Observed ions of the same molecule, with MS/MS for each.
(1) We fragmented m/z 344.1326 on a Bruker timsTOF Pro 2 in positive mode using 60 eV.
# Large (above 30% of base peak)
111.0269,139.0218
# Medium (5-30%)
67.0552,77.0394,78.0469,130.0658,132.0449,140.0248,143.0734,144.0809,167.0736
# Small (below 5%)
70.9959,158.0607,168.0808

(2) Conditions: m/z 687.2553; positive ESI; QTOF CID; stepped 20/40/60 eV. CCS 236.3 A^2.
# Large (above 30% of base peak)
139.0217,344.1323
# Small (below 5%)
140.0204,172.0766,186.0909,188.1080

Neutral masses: 343.1253 from 344.1326 as [M+H]+, 343.1240 from 687.2553 as [2M+H]+.
{"formula": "C19H21NO3S", "fragments": "from the [2M+H]+ precursor, 344.1323 C19H22NO3S+, 188.1080 C12H14NO+, 186.0909 C12H12NO+, 139.0217 C7H7OS+", "smiles": "Cc1cc(C(=O)N2CC(CCC(=O)O)Cc3ccccc32)c(C)s1"}
